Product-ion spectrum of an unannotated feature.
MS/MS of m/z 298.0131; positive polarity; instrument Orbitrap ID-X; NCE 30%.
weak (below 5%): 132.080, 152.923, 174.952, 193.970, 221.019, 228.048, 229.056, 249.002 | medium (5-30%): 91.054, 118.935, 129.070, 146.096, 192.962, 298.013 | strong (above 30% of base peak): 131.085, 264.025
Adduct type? [M+H]+
Formula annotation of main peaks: 152.923 C3H2ClOS2+; 146.096 C10H12N+; 131.085 C10H11+; 129.070 C10H9+; 91.054 C7H7+
Characteristic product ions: 91.054 = benzyl/tropylium
What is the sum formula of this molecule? C13H12ClNOS2
Substructures: benzene ring; aryl chloride
Suggested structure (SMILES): CC1c2ccccc2CCN1c1ssc(=O)c1Cl
